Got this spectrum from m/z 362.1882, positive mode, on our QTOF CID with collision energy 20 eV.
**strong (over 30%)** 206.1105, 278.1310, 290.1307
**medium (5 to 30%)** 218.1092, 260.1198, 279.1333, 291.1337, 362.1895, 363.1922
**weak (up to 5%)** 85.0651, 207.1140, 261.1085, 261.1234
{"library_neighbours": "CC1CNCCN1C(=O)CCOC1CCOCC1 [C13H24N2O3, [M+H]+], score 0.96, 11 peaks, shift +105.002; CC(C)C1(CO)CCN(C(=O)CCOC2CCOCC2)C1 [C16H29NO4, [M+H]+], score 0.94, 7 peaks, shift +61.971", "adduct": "[M+H]+", "candidate_formulas": "C10H27N5O9 (+0.1 ppm), C20H28NO3P (+0.7 ppm), C19H24FN3O3 (+2.1 ppm), C17H23F4N3O (+8.9 ppm), C16H26ClF2N5 (-9.8 ppm); 58 CHNOPSFCl formulas within 10 ppm", "formula": "C19H24FN3O3", "rdbe": "9", "smiles": "C1CN(c2cccc(F)c2C#N)CCN1C(=O)CCOC1CCOCC1"}
